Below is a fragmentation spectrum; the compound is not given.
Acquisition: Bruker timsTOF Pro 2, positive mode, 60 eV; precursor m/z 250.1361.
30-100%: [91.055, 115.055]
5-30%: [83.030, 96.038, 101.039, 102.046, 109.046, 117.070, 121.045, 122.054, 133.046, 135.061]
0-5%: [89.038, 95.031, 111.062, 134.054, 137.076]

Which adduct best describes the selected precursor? [M+H]+. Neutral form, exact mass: 249.1277. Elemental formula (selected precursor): C13H17FN3O+. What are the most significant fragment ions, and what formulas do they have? 121.045 C8H6F+, 117.070 C9H9+, 109.046 C7H6F+. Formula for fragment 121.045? C8H6F+. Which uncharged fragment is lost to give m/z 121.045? C5H11N3O. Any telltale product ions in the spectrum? 109.046 = fluorobenzyl. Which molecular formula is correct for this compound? C13H16FN3O. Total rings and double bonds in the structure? 7. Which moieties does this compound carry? alcohol; benzene ring; aryl fluoride. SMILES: c1cc(C(C)n2cc(CCO)nn2)c(C)cc1F.
